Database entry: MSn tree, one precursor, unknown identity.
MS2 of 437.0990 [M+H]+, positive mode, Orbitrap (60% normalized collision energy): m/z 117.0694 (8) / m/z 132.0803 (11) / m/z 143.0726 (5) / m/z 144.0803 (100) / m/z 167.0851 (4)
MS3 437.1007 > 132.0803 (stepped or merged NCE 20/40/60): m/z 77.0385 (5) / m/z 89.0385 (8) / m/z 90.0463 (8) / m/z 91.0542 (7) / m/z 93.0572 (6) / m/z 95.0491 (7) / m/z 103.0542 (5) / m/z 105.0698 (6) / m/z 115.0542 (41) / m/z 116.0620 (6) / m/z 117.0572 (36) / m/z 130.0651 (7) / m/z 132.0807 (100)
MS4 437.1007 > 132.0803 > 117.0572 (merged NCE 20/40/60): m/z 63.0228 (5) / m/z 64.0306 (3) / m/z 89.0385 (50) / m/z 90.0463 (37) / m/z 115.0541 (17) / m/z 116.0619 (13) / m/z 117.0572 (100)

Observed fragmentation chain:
C20H22FN2O4S2+ -(C11H12FNO4S2)-> C9H10N+ -(CH3)-> C8H7N+
Top-ranked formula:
C20H21FN2O4S2
Any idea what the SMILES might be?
O=S1(=O)CC(NCCc2c[nH]c3ccccc23)C(S(=O)(=O)c2ccc(F)cc2)C1
